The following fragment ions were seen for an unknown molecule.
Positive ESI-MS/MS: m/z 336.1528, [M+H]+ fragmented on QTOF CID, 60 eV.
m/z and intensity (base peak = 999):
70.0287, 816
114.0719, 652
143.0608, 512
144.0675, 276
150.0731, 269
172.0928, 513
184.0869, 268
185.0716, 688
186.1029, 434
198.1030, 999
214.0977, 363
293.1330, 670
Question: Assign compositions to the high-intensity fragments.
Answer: 198.1030 C12H12N3+; 143.0608 C9H7N2+; 114.0719 C6H9FN+
Question: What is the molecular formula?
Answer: C17H19F2N3O2
Question: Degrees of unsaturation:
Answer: 9
Question: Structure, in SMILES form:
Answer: COc1ccc(-c2nccc(N3CCC(O)(C(F)F)CC3)n2)cc1
